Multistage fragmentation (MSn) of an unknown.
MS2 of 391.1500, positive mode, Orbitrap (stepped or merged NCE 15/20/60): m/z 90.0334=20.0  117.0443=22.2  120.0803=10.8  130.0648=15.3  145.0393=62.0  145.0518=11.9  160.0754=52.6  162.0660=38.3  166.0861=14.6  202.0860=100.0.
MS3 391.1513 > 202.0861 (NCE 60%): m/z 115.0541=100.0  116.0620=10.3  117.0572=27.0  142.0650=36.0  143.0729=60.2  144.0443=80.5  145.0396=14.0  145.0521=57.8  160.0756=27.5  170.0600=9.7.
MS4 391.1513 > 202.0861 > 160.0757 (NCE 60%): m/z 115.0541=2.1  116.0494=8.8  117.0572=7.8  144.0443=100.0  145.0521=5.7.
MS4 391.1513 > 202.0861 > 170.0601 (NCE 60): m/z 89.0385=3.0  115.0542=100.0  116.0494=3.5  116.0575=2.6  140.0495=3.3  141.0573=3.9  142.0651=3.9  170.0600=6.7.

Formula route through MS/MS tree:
C20H19N6O3+ -(C8H7N5O)-> C12H12NO2+ -(C2H2O)-> C10H10NO+
C20H19N6O3+ -(C8H7N5O)-> C12H12NO2+ -(CH4O)-> C11H8NO+
- What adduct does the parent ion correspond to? [M+H]+
- What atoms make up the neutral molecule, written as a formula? C20H18N6O3
- To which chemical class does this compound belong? Benzenoids > Benzene and substituted derivatives
- Deduced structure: COC(=O)C(Cc1c[nH]c2ccccc12)NC(=O)c1ccccc1-n1cnnn1
